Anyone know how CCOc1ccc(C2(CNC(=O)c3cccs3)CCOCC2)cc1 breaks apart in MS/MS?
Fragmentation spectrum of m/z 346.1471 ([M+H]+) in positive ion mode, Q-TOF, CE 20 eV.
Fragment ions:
>30%: m/z 110.990 [C5H3OS+]; 128.017 [C5H6NOS+]; 173.097 [C12H13O+]; 201.128 [C14H17O+]; 219.138 [C14H19O2+]; 224.075 [C11H14NO2S+]; 346.148 [C19H24NO3S+]
5-30%: m/z 97.065 [C6H9O+]; 135.081 [C9H11O+]; 145.065 [C10H9O+]; 175.112 [C12H15O+]; 194.064 [C10H12NOS+]
